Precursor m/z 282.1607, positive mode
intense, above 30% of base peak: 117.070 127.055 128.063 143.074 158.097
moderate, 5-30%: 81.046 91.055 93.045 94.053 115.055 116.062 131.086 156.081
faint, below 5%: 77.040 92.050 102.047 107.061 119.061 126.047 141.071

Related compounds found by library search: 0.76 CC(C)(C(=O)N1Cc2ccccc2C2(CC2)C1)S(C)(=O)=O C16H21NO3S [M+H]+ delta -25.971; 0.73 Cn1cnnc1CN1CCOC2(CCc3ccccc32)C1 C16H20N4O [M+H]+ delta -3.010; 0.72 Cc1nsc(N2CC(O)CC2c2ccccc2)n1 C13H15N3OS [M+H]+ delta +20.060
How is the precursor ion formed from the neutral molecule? [M+H]+
What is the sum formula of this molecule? C17H19N3O
Please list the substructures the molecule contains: tertiary amine; benzene ring; morpholine; pyrimidine
Tentative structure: c1cnc(CN2CCOC3(CCc4ccccc43)C2)nc1
Instrument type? Bruker timsTOF Pro 2
Collision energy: 60 eV
Collision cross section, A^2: 165.1
